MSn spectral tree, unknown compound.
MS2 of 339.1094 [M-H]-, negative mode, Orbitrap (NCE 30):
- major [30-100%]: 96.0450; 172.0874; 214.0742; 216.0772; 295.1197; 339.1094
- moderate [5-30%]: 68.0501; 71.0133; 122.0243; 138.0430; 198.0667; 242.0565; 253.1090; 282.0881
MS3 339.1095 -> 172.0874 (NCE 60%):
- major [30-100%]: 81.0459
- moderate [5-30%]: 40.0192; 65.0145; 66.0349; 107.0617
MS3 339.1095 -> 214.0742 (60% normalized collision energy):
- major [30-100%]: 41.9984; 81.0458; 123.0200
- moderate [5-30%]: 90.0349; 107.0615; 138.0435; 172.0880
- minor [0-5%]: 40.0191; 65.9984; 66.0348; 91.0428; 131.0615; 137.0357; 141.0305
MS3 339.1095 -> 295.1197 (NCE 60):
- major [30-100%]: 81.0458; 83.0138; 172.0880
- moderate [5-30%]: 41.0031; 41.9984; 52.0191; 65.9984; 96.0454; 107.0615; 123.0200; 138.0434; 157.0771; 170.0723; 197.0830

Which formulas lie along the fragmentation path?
C17H15N4O4- -(C7H5NO4)-> C10H10N3-
C17H15N4O4- -(C5H5N2O2)-> C12H10N2O2-
C17H15N4O4- -(CO2)-> C16H15N4O2-
{"formula": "C17H16N4O4", "smiles": "Cc1noc(C)c1C(=O)Nc1cccc(-n2ncc(C(=O)O)c2C)c1"}
